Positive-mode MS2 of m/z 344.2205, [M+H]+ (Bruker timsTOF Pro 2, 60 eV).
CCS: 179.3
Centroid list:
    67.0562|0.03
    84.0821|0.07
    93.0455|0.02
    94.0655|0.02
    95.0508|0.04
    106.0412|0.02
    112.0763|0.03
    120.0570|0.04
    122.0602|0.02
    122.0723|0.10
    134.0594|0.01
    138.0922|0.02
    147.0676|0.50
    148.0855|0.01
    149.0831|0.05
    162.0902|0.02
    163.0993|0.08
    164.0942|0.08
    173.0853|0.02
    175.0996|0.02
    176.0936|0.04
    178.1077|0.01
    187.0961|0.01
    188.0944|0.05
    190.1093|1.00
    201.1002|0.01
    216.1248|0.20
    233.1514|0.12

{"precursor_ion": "C17H26N7O+", "fragments": "233.1514 C11H17N6+, 216.1248 C11H14N5+, 190.1093 C9H12N5+, 188.0944 C9H10N5+, 164.0942 C7H10N5+, 149.0831 C7H9N4+, 147.0676 C7H7N4+, 84.0821 C5H10N+", "formula": "C17H25N7O", "smiles": "Cc1nc(N2CCN(C(=O)C3CCCC3N)CC2)c2cnn(C)c2n1", "name": "2-(4-{1,6-dimethyl-1H-pyrazolo[3,4-d]pyrimidin-4-yl}piperazine-1-carbonyl)cyclopentan-1-amine"}
